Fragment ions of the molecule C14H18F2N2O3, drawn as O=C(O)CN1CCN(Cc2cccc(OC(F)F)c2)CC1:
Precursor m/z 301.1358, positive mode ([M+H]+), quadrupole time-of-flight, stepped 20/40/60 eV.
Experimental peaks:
- abundant, above 30% of base peak: 301.136 [C14H19F2N2O3+] / 157.047 [C8H7F2O+] / 109.046
- less abundant, 5-30%: 107.050 / 84.069 [C4H8N2+] / 83.029 / 77.039 [C6H5+] / 143.082 [C6H11N2O2+] / 255.130 [C13H17F2N2O+]
- low abundance, below 5%: 99.092 [C5H11N2+] / 83.061 [C4H7N2+] / 79.055 [C6H7+]
CCS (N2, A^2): 165.9
